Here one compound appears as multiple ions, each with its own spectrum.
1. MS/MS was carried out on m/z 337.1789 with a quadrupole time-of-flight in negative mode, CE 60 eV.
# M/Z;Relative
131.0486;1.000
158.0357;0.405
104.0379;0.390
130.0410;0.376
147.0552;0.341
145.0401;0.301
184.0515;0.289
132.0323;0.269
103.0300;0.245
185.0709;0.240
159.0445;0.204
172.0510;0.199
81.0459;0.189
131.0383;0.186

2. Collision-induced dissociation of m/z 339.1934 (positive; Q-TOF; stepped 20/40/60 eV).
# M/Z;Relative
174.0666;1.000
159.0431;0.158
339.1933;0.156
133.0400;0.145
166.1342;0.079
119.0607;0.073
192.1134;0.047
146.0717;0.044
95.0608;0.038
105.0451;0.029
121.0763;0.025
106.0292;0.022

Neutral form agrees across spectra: 338.1862 from 337.1789 as [M-H]-; 338.1861 from 339.1934 as [M+H]+.
FORMULA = C18H22N6O
FRAGMENTS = from the [M+H]+ precursor, 192.1134 C10H14N3O+; 174.0666 C9H8N3O+; 166.1342 C9H16N3+; 133.0400 C7H5N2O+; 119.0607 C7H7N2+
SMILES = Cn1cc(-c2c[nH]cc2C(=O)N2CCC(c3ccnn3C)CC2)cn1
